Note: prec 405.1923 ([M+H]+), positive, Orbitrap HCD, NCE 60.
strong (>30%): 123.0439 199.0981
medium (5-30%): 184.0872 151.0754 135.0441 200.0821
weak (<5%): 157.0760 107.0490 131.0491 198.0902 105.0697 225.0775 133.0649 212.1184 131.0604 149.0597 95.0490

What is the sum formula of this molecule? C23H24N4O3
Major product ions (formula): 199.0981 C11H11N4+, 157.0760 C10H9N2+, 151.0754 C9H11O2+, 135.0441 C8H7O2+, 131.0491 C9H7O+, 107.0490 C7H7O+, 105.0697 C8H9+
Assign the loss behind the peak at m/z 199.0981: C12H14O3
Canonical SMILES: CCOc1ccc(Cc2nc(-c3cccc(-c4ccnn4C)c3)no2)cc1OCC
Identified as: 5-[(3,4-DIETHOXYPHENYL)METHYL]-3-[3-(1-METHYL-1H-PYRAZOL-5-YL)PHENYL]-1,2,4-OXADIAZOLE
